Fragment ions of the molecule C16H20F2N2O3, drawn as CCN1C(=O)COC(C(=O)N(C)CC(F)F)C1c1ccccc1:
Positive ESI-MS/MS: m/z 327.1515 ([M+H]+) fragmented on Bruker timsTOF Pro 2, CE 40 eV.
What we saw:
74.040   23 <C3H5FN+>
86.060   17 <C4H8NO+>
91.054   7 <C7H7+>
103.054   6 <C8H7+>
105.070   8 <C8H9+>
114.055   11 <C5H8NO2+>
122.042   100 <C4H6F2NO+>
134.097   17 <C9H12N+>
CCS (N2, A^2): 171.4
